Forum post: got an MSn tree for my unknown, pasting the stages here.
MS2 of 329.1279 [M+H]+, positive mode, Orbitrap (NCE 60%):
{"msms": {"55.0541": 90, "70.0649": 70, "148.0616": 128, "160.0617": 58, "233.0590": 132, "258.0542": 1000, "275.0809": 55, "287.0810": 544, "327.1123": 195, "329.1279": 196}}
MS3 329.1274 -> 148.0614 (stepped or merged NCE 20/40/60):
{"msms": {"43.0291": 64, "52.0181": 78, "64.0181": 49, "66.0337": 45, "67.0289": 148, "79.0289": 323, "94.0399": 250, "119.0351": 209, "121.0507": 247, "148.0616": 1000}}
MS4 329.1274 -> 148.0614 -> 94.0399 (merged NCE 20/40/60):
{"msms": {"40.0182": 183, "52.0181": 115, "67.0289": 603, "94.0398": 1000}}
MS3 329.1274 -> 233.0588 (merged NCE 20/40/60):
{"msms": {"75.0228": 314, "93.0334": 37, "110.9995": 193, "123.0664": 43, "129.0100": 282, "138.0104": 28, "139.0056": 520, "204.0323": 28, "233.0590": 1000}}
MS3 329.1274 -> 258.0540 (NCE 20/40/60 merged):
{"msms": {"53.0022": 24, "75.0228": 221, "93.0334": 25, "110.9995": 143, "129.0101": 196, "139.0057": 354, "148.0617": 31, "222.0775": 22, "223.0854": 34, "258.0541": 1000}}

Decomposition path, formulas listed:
C16H18ClN6+ -(C10H12ClN)-> C6H6N5+ -(C2H2N2)-> C4H4N3+
C16H18ClN6+ -(C4H9N)-> C12H9ClN5+
Question: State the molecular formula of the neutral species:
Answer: C16H17ClN6
Question: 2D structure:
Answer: Cn1ncc2c(Nc3cccc(Cl)c3)nc(N3CCCC3)nc21
